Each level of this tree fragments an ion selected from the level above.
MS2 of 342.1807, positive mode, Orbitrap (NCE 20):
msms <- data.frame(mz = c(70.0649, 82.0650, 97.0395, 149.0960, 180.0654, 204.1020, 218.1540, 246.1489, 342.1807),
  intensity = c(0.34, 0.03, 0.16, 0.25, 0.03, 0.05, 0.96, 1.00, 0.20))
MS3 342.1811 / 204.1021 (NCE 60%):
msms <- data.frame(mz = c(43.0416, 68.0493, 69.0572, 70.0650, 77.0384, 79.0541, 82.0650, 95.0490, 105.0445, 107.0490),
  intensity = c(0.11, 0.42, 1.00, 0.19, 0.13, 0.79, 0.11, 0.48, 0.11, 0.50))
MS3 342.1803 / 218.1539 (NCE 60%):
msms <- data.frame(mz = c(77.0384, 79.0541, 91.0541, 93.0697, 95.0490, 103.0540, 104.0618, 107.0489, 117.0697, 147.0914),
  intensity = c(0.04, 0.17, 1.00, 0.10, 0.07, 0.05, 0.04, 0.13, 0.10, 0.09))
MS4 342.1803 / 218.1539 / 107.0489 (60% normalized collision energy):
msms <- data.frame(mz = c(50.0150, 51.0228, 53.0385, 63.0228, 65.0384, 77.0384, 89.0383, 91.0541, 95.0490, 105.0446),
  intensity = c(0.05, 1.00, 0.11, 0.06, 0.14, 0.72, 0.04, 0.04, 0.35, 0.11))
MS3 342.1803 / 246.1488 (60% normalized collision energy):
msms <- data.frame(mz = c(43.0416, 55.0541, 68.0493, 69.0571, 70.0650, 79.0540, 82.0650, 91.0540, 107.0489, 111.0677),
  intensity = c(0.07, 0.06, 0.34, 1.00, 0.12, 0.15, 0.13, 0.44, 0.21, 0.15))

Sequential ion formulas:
C19H24N3O3+, minus C7H10N2O gives C12H14NO2+
C19H24N3O3+, minus C5H4N2O2 gives C14H20NO+, minus C7H13N gives C7H7O+
C19H24N3O3+, minus C4H4N2O gives C15H20NO2+
ADDUCT	[M+H]+
FORMULA	C19H23N3O3
SMILES	CC(C)c1ccc(OCC(=O)N2CCC(Oc3ncccn3)C2)cc1
